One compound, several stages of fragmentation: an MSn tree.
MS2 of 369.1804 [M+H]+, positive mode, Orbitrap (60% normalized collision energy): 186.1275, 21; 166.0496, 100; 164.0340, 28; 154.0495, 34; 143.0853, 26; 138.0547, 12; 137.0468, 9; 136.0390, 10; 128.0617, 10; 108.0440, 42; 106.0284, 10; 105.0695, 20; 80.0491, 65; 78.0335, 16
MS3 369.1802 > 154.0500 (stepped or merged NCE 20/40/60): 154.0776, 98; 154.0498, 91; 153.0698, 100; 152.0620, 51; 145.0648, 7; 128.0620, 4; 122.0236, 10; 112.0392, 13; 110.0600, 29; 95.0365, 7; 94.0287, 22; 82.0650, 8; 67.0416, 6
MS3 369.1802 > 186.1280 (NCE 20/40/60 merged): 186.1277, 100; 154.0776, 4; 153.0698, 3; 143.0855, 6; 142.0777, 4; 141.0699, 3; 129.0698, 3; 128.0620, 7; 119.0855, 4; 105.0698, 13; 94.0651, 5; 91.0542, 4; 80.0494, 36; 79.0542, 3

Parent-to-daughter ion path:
C21H25N2O4+ -(C8H9NO4)-> C13H16N+
Molecular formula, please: C21H24N2O4. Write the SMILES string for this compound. COC(=O)c1cncc(C(=O)N2CCC(C(O)c3ccccc3C)CC2)c1.
